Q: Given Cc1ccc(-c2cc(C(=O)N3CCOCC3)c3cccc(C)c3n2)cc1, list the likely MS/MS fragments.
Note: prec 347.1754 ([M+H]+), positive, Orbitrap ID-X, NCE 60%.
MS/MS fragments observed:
peaks:
  - [70.0287, 0.03, "C3H4NO+"]
  - [105.0699, 0.02]
  - [142.0652, 0.04, "C10H8N+"]
  - [218.0968, 0.03, "C16H12N+"]
  - [219.1047, 0.08, "C16H13N+"]
  - [232.1126, 0.05, "C17H14N+"]
  - [233.1203, 0.17, "C17H15N+"]
  - [234.1281, 1.00, "C17H16N+"]
  - [247.0995, 0.02, "C17H13NO+"]
  - [247.1359, 0.03]
  - [262.1230, 0.07, "C18H16NO+"]
  - [265.1101, 0.02]
  - [319.1807, 0.03, "C21H23N2O+"]
  - [347.1755, 0.29, "C22H23N2O2+"]
